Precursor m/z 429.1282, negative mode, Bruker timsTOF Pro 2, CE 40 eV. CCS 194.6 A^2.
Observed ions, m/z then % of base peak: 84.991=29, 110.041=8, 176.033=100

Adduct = [M+HCOO]-
Neutral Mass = 384.1297
Precursor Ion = C19H20F3N2O6-
Fragments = 176.033 C7H5F3NO-, 84.991 CF3O-
Formula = C18H19F3N2O4
Rdbe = 9
Groups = methoxy; urea; benzene ring; trifluoromethyl
Smiles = COc1ccc(CCNC(=O)Nc2ccc(OC(F)(F)F)cc2)cc1OC
